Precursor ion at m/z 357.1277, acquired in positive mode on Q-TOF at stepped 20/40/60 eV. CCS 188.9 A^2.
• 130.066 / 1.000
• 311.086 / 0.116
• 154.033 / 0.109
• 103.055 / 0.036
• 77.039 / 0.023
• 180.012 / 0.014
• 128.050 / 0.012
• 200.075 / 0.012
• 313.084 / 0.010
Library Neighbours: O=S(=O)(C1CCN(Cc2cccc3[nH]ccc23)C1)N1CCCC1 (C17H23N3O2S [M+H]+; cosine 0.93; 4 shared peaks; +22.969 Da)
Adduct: [M+H]+
Candidate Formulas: C19H20N2O3S (+2.7 ppm), C9H18F2N8O3S (+3.8 ppm), C13H23Cl2FN4O2 (+6.2 ppm), C16H22ClFN4S (-9.4 ppm), C16H22Cl2N4O (+9.4 ppm); 99 CHNOPSFCl formulas within 10 ppm
Formula: C19H20N2O3S
Fragments: 311.086 C17H15N2O2S+, 154.033 C7H8NOS+, 130.066 C9H8N+
Diagnostic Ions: 130.066 = indolylmethyl (quinolinium), 77.039 = phenyl
Groups: ester; amide; benzene ring; indole; thiophene
Smiles: CCOC(=O)c1cc(CC)sc1NC(=O)Cc1c[nH]c2ccccc12
